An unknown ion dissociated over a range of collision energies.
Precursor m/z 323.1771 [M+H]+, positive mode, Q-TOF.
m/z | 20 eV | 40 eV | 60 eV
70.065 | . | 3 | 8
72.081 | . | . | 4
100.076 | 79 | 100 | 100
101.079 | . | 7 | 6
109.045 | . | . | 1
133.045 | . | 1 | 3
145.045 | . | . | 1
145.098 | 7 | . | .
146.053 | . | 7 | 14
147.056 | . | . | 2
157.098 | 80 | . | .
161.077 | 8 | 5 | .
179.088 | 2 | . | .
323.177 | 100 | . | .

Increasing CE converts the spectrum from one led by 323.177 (C17H24FN2O3+) to one led by 100.076 (C5H10NO+).
FRAGMENTS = 157.098 C7H13N2O2+; 146.053 C10H7F+; 100.076 C5H10NO+
FORMULA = C17H23FN2O3
NAME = N-{[(2R,3S)-2-(4-fluorophenyl)oxolan-3-yl]methyl}-2-(morpholin-4-yl)acetamide
SMILES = O=C(CN1CCOCC1)NCC1CCOC1c1ccc(F)cc1
